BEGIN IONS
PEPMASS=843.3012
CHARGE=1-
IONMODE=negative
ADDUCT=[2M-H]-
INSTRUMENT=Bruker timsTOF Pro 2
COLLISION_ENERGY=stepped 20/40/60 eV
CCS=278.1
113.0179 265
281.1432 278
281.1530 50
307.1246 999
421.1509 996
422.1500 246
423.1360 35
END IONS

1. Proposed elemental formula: C18H26N6O2S2
2. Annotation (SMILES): Cc1cnc(NC(=O)NCC2CCCC(CNC(=O)Nc3ncc(C)s3)C2)s1
